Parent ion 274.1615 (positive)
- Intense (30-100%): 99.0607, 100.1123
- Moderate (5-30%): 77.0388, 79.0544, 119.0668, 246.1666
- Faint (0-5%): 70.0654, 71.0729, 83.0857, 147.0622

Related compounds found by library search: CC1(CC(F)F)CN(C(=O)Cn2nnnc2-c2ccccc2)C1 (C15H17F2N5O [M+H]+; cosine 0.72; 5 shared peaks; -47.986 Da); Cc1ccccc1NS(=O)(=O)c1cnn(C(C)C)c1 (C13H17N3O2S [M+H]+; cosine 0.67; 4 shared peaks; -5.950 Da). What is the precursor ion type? [M+H-NH3]+. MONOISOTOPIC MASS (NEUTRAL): 290.1806. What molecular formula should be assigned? C14H24F2N2O2. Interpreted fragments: 246.1666 C13H22F2NO+, 100.1123 C6H14N+, 99.0607 C6H8F+. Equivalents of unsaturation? 3. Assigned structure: CCC(NC(=O)C1CCC(F)(F)CC1)(C(N)=O)C(C)C. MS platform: Bruker timsTOF Pro 2. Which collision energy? 20/40/60 eV combined. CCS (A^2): 160.3.
